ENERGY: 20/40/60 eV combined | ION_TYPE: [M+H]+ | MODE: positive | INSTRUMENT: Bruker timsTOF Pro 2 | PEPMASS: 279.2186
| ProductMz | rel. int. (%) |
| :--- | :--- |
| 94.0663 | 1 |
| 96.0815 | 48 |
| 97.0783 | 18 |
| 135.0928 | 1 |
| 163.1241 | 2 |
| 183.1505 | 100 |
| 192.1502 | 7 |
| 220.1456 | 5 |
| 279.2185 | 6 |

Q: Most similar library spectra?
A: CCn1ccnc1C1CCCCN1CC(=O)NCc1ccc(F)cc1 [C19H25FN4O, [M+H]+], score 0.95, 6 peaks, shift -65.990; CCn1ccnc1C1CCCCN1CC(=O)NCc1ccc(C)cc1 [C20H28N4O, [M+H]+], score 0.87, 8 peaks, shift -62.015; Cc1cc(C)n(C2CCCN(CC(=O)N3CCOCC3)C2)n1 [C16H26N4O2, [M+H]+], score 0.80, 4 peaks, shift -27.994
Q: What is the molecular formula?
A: C15H26N4O
Q: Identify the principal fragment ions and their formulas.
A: 220.1456 C12H18N3O+, 192.1502 C11H18N3+, 183.1505 C10H19N2O+, 97.0783 C5H9N2+, 96.0815 C6H10N+
Q: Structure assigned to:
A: 2-[2-(1-ethyl-1H-imidazol-2-yl)piperidin-1-yl]-N-propylacetamide
Q: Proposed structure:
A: CCCNC(=O)CN1CCCCC1c1nccn1CC
